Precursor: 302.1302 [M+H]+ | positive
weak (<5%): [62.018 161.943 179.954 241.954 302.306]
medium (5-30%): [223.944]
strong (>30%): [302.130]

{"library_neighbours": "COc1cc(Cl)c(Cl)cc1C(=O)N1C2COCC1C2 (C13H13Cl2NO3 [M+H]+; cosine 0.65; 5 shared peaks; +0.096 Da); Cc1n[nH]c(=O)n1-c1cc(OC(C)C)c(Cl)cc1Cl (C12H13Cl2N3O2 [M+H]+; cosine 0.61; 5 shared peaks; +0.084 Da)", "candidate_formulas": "C7H18F2N7O2P (+0.5 ppm), C10H24ClN3O3S (+0.8 ppm), C16H16FN3O2 (+0.9 ppm); 17 CHNOPSFCl formulas within 5 ppm", "formula": "C16H16FN3O2", "instrument": "Orbitrap ID-X", "collision_energy": "NCE 20"}
